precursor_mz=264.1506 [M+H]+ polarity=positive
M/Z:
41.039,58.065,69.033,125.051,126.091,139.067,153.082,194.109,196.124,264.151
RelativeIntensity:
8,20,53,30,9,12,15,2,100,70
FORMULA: C14H18FN3O
SMILES: O=C(C1CC1)N1CCCN(c2cccc(F)n2)CC1
INSTRUMENT: Orbitrap ID-X
COLLISION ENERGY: merged NCE 20/30/60
